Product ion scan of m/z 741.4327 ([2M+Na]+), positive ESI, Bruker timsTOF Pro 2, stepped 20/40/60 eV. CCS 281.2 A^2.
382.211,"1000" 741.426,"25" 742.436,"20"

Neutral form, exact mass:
359.2209
Formula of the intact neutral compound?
C20H29N3O3
MS2 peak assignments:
382.211 C20H29N3NaO3+
